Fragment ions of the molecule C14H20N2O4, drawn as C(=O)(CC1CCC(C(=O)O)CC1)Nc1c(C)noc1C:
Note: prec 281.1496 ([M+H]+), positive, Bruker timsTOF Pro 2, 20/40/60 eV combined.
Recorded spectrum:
MAJOR (30-100%): 81.071 [C6H9+] / 95.087 [C7H11+] / 113.072 [C5H9N2O+] / 123.081 [C8H11O+] / 235.145 [C13H19N2O2+]. MODERATE (5-30%): 79.056 [C6H7+] / 96.045 [C5H6NO+] / 281.150 [C14H21N2O4+].
Collision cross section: 167.1
